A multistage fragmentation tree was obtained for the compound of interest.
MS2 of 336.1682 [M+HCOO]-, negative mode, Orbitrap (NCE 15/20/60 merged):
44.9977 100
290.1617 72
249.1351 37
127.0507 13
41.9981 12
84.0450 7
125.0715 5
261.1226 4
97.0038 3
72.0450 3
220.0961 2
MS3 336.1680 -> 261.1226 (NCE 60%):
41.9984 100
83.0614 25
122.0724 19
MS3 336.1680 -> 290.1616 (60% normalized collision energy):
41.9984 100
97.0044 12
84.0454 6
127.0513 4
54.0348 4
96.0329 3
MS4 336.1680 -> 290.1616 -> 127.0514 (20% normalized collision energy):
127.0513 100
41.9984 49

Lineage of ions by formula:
C15H22N5O4- -(C3H7O2)-> C12H15N5O2-
C15H22N5O4- -(CH2O2)-> C14H20N5O2- -(C9H13N3)-> C5H7N2O2-
Formula: C14H21N5O2
Smiles: CCc1onc(C)c1NC(=O)NCc1c(C)nn(C)c1C
